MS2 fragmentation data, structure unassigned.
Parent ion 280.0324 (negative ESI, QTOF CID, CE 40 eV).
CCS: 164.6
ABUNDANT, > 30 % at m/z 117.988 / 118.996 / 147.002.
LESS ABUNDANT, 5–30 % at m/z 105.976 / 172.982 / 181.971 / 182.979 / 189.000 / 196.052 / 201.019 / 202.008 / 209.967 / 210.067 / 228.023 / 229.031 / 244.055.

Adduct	[M-H]-
Formula	C12H12ClN3OS
Smiles	CC1CC1NC(=O)c1c[nH]nc1-c1ccc(Cl)s1
Name	3-(5-chlorothiophen-2-yl)-N-(2-methylcyclopropyl)-1H-pyrazole-4-carboxamide
